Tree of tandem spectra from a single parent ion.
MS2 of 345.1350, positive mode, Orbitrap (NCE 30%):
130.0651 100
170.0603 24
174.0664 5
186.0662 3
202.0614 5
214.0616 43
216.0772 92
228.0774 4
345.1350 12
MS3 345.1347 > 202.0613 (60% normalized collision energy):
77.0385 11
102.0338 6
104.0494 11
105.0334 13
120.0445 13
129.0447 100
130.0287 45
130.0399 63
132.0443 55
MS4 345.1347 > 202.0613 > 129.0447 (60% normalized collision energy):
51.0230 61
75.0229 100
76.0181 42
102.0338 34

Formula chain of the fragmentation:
C20H17N4O2+ -(C10H9N)-> C10H8N3O2+ -(C2H3NO2)-> C8H5N2+
{"adduct": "[M+H]+", "formula": "C20H16N4O2", "name": "Glyantrypine", "smiles": "O=C1NCc2nc3ccccc3c(=O)n2C1Cc1c[nH]c2ccccc12"}
